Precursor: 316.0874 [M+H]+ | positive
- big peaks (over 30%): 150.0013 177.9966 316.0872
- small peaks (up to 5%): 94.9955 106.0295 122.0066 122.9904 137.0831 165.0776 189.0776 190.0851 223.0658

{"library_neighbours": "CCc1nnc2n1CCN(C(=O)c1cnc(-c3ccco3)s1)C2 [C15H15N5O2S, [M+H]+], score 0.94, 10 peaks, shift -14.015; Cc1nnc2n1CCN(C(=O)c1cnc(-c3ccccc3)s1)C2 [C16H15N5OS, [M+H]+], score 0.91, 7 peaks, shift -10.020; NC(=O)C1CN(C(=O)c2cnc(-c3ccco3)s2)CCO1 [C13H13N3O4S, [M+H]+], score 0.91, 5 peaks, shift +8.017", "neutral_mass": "315.0790", "formula": "C14H13N5O2S", "precursor_ion": "C14H14N5O2S+", "rdbe": "11", "smiles": "Cc1nnc2n1CCN(C(=O)c1cnc(-c3ccco3)s1)C2", "name": "2-(furan-2-yl)-5-{3-methyl-5H,6H,7H,8H-[1,2,4]triazolo[4,3-a]pyrazine-7-carbonyl}-1,3-thiazole", "instrument": "Bruker timsTOF Pro 2", "collision_energy": "20/40/60 eV combined", "ccs": "175.9"}
